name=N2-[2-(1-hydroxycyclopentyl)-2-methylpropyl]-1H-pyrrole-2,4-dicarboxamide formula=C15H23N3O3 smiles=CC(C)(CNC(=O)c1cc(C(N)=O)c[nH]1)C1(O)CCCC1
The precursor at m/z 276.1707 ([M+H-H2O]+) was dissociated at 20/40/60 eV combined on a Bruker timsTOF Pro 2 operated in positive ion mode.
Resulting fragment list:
94.0294 91 C5H4NO+
109.0400 23 C5H5N2O+
120.0084 29 C6H2NO2+
137.0356 999 C6H5N2O2+
166.0623 197 C7H8N3O2+
276.1715 68 C15H22N3O2+
